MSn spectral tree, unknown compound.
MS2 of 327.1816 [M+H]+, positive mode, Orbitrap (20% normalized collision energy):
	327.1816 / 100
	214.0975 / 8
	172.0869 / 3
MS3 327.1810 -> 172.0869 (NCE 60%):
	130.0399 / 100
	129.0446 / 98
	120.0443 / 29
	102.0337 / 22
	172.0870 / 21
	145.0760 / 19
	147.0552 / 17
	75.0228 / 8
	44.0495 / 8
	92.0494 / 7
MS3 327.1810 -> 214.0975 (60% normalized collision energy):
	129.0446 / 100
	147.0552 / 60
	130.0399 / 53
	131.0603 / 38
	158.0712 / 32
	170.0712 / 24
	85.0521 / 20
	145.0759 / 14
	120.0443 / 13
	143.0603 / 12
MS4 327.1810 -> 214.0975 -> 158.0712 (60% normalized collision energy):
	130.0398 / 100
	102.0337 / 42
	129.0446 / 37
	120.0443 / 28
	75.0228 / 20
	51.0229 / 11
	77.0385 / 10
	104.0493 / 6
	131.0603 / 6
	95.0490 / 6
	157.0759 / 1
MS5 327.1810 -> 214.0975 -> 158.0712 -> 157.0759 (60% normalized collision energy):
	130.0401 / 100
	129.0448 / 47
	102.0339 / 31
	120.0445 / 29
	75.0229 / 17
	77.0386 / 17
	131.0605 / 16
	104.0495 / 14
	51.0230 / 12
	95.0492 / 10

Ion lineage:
C18H23N4O2+ -(C8H13NO2)-> C10H10N3+
C18H23N4O2+ -(C6H11NO)-> C12H12N3O+ -(C3H4O)-> C9H8N3+
formula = C18H22N4O2
name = 2-[2-(piperidine-1-carbonyl)morpholin-4-yl]quinoxaline
smiles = O=C(C1CN(c2cnc3ccccc3n2)CCO1)N1CCCCC1
